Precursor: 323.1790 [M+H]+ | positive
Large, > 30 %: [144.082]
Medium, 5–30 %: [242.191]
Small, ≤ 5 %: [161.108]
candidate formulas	C17H26N2O2S (+0.7 ppm), C14H27FN2O3S (-2.9 ppm), C14H28Cl2N4 (+8.1 ppm), C9H23ClN10O (-8.6 ppm); 28 CHNOPSFCl formulas within 10 ppm
formula	C17H26N2O2S
precursor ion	C17H27N2O2S+
fragments	144.082 C10H10N+
smiles	CCCC(CCC)S(=O)(=O)NCCc1c[nH]c2ccccc12
name	N-[2-(1H-indol-3-yl)ethyl]heptane-4-sulfonamide
instrument	Bruker timsTOF Pro 2
collision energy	20 eV
ccs	184.2
